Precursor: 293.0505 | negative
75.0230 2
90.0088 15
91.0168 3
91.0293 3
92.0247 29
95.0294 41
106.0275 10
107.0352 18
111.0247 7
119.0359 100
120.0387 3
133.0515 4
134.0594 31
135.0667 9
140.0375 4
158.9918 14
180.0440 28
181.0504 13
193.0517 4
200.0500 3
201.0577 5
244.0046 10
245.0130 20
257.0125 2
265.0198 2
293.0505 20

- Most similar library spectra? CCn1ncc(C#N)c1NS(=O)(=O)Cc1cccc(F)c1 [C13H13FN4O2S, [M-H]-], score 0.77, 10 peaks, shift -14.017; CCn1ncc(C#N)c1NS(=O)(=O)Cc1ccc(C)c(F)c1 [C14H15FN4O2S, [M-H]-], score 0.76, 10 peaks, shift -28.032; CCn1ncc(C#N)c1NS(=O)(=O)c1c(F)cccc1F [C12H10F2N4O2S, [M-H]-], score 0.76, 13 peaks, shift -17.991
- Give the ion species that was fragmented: [M-H]-
- Candidate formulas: C12H11FN4O2S (-3.1 ppm), C12H17ClFO3P (-3.4 ppm), C14H15ClN2OS (-5.4 ppm), C9H15ClN4O3S (+8.3 ppm); 59 CHNOPSFCl formulas within 10 ppm
- Determine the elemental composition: C12H11FN4O2S
- Which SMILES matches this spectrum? c1ccc(F)c(S(=O)(=O)Nc2c(C#N)cnn2CC)c1
- Instrument: Bruker timsTOF Pro 2
- CE: 40 eV
- Collision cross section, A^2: 168.0
